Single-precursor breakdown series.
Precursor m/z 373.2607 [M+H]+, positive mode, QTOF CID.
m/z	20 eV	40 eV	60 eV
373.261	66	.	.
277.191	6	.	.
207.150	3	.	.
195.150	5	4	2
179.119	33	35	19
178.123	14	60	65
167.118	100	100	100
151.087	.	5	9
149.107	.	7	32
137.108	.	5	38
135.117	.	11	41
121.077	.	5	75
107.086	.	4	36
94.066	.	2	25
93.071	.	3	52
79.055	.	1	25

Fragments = 179.119 C10H15N2O+, 178.123 C11H16NO+, 167.118 C9H15N2O+, 149.107 C9H13N2+, 137.108 C8H13N2+, 135.117 C10H15+, 121.077 C7H9N2+, 107.086 C8H11+
Formula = C21H32N4O2
Smiles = C1(c2ccnn2CC)OCCC1CNC(=O)N1CC2C3CCC(C3)C2(C)C1
